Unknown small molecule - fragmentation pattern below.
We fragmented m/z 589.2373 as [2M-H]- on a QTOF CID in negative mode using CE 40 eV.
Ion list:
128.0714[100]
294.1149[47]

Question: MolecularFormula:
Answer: C15H18FNO4
Question: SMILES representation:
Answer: COc1ccc(CC(=O)N2CCCC(C(=O)O)C2)cc1F
